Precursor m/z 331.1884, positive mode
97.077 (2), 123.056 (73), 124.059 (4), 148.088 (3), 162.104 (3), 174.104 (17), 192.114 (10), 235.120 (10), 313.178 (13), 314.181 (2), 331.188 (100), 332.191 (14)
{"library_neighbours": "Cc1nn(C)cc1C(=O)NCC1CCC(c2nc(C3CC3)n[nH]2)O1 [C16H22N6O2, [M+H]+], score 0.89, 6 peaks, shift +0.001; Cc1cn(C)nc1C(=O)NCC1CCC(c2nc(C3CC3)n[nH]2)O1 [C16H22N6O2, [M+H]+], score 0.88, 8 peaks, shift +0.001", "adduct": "[M+H]+", "neutral_mass": "330.1804", "candidate_formulas": "C16H22N6O2 (+2.1 ppm), C21H24F2O (+4.9 ppm), C11H28FN4O4P (-6.4 ppm); 37 CHNOPSFCl formulas within 10 ppm", "formula": "C16H22N6O2", "neutral_losses": "H2O (water) to 313.178", "smiles": "C(=O)(NCC1CCC(c2nc(C3CC3)n[nH]2)O1)c1c(C)cnn1C", "instrument": "Bruker timsTOF Pro 2", "collision_energy": "stepped 20/40/60 eV", "ccs": "178.7"}
